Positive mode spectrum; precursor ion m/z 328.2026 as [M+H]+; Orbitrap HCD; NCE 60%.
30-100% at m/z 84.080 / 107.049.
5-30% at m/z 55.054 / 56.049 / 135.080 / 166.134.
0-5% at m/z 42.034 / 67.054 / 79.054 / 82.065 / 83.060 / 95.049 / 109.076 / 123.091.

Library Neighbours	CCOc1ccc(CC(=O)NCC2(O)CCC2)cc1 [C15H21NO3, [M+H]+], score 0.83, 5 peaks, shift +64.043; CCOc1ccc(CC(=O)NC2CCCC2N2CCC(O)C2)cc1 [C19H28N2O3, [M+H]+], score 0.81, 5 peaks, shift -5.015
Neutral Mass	327.1947
Candidate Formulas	C14H28F3N3S (-0.9 ppm), C19H25N3O2 (+2.0 ppm), C17H30NO3P (-3.1 ppm), C9H23F2N9O2 (+3.2 ppm), C11H29N5O4S (+4.0 ppm); 14 CHNOPSFCl formulas within 5 ppm
Formula	C19H25N3O2
Diagnostic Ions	107.049 = hydroxybenzyl, 84.080 = tetrahydropyridinium (piperidine type)
Smiles	O=C(Cc1ccc(OCC)cc1)N1CCC(c2ccnn2C)CC1
